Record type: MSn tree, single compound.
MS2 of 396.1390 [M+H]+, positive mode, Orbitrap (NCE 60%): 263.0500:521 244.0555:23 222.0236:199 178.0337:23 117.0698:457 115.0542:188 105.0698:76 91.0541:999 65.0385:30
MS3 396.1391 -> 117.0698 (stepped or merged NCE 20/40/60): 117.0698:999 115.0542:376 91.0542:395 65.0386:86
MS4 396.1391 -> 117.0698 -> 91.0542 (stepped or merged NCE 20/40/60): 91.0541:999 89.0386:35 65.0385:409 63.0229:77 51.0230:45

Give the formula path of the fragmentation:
C16H17F3N7O2+ -(C7H8F3N7O2)-> C9H9+ -(C2H2)-> C7H7+
1. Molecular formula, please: C16H16F3N7O2
2. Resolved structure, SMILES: n1c(C(=O)NC(CO)Cc2ccccc2)nn(-c2n[nH]c(C(F)(F)F)n2)c1C
